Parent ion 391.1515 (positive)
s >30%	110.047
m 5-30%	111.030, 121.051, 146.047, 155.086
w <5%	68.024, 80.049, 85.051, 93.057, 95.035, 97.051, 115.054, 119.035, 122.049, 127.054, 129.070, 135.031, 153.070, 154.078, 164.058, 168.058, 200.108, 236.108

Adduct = [M+H]+
Formula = C20H18N6O3
Fragments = 168.058 C10H6N3+, 155.086 C12H11+, 146.047 C6H4N5+, 110.047 C3H4N5+, 68.024 C2H2N3+
Groups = amide; benzene ring
Smiles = C(Cc1nc(-c2nnc[nH]2)no1)C(=O)Nc1cccc(Oc2cccc(C)c2)c1
Instrument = Bruker timsTOF Pro 2
Collision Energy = 60 eV
Ccs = 203.4
